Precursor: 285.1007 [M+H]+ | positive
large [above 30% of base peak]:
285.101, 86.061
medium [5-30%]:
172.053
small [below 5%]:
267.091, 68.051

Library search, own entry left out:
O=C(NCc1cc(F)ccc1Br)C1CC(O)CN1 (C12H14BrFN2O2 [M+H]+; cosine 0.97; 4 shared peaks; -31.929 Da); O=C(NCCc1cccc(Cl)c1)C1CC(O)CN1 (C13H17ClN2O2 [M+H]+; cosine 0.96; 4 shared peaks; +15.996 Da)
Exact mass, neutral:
284.0928
State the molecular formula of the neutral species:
C13H17ClN2O3
Exercise: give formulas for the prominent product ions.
172.053 C8H11ClNO+, 86.061 C4H8NO+, 68.051 C4H6N+
SMILES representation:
O=C(NCCOc1cccc(Cl)c1)C1CC(O)CN1
Which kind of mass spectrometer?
Bruker timsTOF Pro 2
CE:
20 eV
CCS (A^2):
161.4
